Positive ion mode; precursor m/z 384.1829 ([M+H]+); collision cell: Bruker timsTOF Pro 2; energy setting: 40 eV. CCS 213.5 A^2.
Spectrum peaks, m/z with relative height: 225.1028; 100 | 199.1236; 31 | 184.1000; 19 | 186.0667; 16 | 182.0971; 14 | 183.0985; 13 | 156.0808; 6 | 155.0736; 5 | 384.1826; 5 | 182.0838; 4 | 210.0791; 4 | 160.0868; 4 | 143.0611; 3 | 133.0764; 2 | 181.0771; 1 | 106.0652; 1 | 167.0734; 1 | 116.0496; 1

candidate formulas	C23H21N5O (+2.6 ppm), C19H29NO5S (-2.7 ppm), C12H26F5N5OS (-5.7 ppm); 64 CHNOPSFCl formulas within 10 ppm
formula	C23H21N5O
fragments	225.1028 C14H13N2O+; 199.1236 C13H15N2+; 184.1000 C12H12N2+
smiles	C(=O)(Nc1cnn(-c2ccccc2)c1)NC(C)c1ccc(-c2ccncc2)cc1
